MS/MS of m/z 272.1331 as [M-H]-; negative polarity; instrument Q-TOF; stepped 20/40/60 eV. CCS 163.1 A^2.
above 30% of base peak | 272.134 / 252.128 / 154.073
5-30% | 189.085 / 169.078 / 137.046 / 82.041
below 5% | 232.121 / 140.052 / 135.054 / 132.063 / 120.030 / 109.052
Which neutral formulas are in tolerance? C11H17F2N5O (+1.0 ppm), C9H22F2N3O2P (-5.1 ppm), C10H21F2NO5 (+5.8 ppm); 9 CHNOPSFCl formulas within 10 ppm. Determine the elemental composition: C11H17F2N5O. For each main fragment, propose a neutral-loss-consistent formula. 252.128 C11H15FN5O-; 189.085 C8H11F2N2O-; 169.078 C8H10FN2O-; 154.073 C5H8N5O-; 82.041 C3H4N3-. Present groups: urea. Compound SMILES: Cn1nncc1CNC(=O)NC1CCC(F)(F)CC1.
